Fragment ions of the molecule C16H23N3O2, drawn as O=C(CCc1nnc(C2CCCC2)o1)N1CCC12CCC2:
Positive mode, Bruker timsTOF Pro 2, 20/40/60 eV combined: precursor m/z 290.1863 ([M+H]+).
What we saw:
strong, 30-100%	193.098 / 210.125 / 290.187
medium, 5-30%	67.054 / 72.044 / 77.039 / 79.054 / 81.070 / 94.066 / 100.040 / 125.035 / 222.124
weak, 0-5%	69.070 / 82.029 / 97.040 / 114.066 / 123.092 / 139.087 / 165.103
